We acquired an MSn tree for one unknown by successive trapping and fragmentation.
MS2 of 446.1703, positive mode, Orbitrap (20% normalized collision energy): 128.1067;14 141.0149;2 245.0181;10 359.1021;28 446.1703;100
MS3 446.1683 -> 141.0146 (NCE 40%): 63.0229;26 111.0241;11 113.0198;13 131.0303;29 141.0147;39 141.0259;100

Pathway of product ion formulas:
C23H26F2N3O2S+ -(C16H23N3OS)-> C7H3F2O+
Precursor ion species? [M+H]+. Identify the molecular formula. C23H25F2N3O2S. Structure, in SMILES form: Cc1ccc(C)c2sc(N(CCCN3CCOCC3)C(=O)c3ccc(F)cc3F)nc12.
